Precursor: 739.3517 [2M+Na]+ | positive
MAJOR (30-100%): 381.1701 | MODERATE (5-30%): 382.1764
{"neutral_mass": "358.1805", "formula": "C19H23FN4O2", "precursor_ion": "C38H46F2N8NaO4+", "instrument": "Bruker timsTOF Pro 2", "collision_energy": "20/40/60 eV combined", "ccs": "263.6"}
